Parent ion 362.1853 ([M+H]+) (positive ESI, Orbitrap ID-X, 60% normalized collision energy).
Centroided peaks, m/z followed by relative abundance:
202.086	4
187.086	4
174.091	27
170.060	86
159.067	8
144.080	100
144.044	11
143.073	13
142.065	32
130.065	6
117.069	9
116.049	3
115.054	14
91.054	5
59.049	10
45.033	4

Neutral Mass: 361.1790
Precursor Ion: C22H24N3O2+
Fragments: 170.060 C11H8NO+, 144.080 C10H10N+, 142.065 C10H8N+
Diagnostic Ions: 130.065 = indolylmethyl (quinolinium)
Formula: C22H23N3O2
Rdbe: 13
Class: Indolecarboxylic acids and derivatives
Groups: amide, methoxy, benzene ring, indole
Smiles: COCCn1c(C(=O)NCCc2c[nH]c3ccccc23)cc2ccccc21
